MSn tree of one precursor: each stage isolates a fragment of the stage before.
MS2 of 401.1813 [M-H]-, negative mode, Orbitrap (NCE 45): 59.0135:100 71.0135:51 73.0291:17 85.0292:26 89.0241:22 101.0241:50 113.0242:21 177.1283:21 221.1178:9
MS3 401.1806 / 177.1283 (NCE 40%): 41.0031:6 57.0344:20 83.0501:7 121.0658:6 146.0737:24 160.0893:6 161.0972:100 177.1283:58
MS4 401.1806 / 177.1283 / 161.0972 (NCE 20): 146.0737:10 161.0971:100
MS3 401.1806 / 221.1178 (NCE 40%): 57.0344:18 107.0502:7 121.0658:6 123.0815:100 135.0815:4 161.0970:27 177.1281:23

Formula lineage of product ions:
C19H29O9-, minus C7H12O8 gives C12H17O-, minus CH4 gives C11H13O-
C19H29O9-, minus C6H12O6 gives C13H17O3-
FORMULA	C19H30O9
SMILES	CC(CCC1C(C(=O)O)=CC(=O)CC1(C)C)OC1OC(CO)C(O)C(O)C1O
